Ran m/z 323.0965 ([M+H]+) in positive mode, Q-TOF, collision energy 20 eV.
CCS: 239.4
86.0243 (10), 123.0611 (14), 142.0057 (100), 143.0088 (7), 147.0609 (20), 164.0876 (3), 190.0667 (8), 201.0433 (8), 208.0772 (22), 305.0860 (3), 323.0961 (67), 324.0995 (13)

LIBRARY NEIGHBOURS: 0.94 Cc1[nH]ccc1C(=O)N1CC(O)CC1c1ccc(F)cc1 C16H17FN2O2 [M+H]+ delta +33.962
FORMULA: C16H16ClFN2O2
PRECURSOR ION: C16H17ClFN2O2+
SMILES: Cn1cc(Cl)cc1C(=O)N1CC(O)CC1c1cccc(F)c1
